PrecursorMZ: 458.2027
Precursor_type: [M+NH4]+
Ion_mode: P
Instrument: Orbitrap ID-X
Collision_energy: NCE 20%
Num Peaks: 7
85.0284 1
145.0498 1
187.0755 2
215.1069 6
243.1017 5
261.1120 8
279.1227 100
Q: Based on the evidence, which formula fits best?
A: C21H28O10
Q: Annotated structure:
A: CC1=C2C(=O)C=C(COC3OC(CO)C(O)C(O)C3O)C2C2OC(=O)C(C)C2C(O)C1
Q: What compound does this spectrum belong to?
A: Cichorioside B
